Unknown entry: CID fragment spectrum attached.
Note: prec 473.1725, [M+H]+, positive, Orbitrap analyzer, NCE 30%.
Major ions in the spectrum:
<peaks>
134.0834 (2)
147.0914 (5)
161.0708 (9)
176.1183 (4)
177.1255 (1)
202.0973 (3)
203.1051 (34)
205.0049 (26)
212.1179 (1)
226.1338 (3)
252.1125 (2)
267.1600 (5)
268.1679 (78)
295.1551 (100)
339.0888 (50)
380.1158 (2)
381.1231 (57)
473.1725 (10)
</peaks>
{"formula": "C27H25ClN4O2", "name": "MK2-IN-1", "smiles": "c1cc(N(Cc2ccccn2)C(=O)c2ccc(-c3ccc(Cl)cc3)o2)ccc1N1CCNCC1"}
